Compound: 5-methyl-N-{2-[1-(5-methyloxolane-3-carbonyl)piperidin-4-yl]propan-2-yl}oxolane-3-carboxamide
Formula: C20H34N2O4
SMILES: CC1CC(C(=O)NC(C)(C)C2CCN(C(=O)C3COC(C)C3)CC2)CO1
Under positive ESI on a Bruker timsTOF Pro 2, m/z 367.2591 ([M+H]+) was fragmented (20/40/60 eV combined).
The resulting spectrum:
# abundant [above 30% of base peak]
238.1812 / 367.2595
# less abundant [5-30%]
113.0606 / 126.1289 / 130.0874 / 220.1706 / 255.2075
# low abundance [below 5%]
83.0498 / 85.0654 / 95.0498 / 110.0978 / 112.0768 / 124.1130 / 152.1083
